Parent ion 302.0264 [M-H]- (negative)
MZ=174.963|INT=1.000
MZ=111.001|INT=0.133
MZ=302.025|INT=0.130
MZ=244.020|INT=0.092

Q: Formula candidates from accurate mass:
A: C12H14ClNO4S (+1.6 ppm), C14H5N7S (+3.2 ppm), C8H13ClF2N3O3P (-4.7 ppm), C16H3F2N5 (-6.5 ppm), C8H18NO5PS2 (-9.0 ppm); 62 CHNOPSFCl formulas within 10 ppm
Q: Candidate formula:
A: C12H14ClNO4S
Q: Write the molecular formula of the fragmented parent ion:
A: C12H13ClNO4S-
Q: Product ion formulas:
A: 244.020 C10H11ClNO2S-; 174.963 C6H4ClO2S-; 111.001 C6H4Cl-
Q: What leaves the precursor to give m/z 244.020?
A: C2H2O2
Q: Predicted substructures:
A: carboxylic acid; sulfonamide; benzene ring; aryl chloride
Q: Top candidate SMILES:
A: O=C(O)CN(CC1CC1)S(=O)(=O)c1cccc(Cl)c1
Q: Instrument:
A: Bruker timsTOF Pro 2
Q: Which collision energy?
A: stepped 20/40/60 eV
Q: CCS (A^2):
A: 166.2
